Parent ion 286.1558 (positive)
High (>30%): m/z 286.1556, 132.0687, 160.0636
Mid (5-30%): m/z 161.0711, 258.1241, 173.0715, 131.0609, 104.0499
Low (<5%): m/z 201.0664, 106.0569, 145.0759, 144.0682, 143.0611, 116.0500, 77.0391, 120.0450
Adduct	[M+H]+
Neutral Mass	285.1477
Formula	C16H19N3O2
Fragments	161.0711 C9H9N2O+, 160.0636 C9H8N2O+, 132.0687 C8H8N2+
Smiles	O=C(COc1cccc(-n2ccnc2)c1)NCC1CCC1
Instrument	Bruker timsTOF Pro 2
Collision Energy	20/40/60 eV combined
Ccs	173.2
